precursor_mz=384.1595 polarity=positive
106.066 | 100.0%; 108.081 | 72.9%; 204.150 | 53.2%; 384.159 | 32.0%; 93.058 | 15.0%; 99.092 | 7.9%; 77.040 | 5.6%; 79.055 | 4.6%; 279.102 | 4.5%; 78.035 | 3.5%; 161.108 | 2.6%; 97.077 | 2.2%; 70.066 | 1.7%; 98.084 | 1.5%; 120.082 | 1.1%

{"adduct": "[M+H]+", "candidate_formulas": "C20H22ClN5O (+2.4 ppm), C18H18FN7O2 (+4.2 ppm), C10H25F3N5O5P (-6.0 ppm); 95 CHNOPSFCl formulas within 10 ppm", "formula": "C20H22ClN5O", "smiles": "n1cccc(CN2CCN(Cc3nc(-c4ccc(Cl)cc4)no3)CC2)c1C", "name": "1-{[3-(4-chlorophenyl)-1,2,4-oxadiazol-5-yl]methyl}-4-[(2-methylpyridin-3-yl)methyl]piperazine", "instrument": "Bruker timsTOF Pro 2", "collision_energy": "stepped 20/40/60 eV", "ccs": "204.8"}
